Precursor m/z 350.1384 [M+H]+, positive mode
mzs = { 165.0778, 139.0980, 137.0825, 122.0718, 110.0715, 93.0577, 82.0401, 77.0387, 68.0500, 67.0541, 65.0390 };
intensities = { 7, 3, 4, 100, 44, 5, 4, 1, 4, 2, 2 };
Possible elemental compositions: C16H20ClN5O2 (+1.6 ppm), C13H24Cl2F3N3 (+3.4 ppm), C21H20ClN3 (-9.9 ppm); 72 CHNOPSFCl formulas within 10 ppm
Anyone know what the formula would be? C16H20ClN5O2
Q: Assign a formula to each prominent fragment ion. 165.0778 C7H9N4O+, 122.0718 C6H8N3+, 110.0715 C5H8N3+
Name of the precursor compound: 1-[2-(3-chlorophenoxy)propyl]-3-({5H,6H,7H-pyrrolo[2,1-c][1,2,4]triazol-3-yl}methyl)urea
In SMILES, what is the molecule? CC(CNC(=O)NCc1nnc2n1CCC2)Oc1cccc(Cl)c1
Instrument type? Bruker timsTOF Pro 2
Energy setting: 60 eV
CCS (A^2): 174.5
